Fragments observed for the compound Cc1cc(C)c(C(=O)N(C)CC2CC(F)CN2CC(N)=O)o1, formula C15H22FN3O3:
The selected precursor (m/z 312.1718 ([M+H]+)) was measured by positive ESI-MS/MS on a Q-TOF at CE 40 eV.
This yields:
(67.054,2)[C5H7+]  (80.050,3)[C5H6N+]  (82.065,4)[C5H8N+]  (94.065,26)[C6H8N+]  (102.072,2)[C5H9FN+]  (109.065,19)  (114.071,46)[C6H9FN+]  (123.044,100)[C7H7O2+]  (130.066,7)[C6H9FNO+]  (137.072,3)  (139.087,4)[C7H11N2O+]  (159.093,11)[C7H12FN2O+]
CCS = 170.5
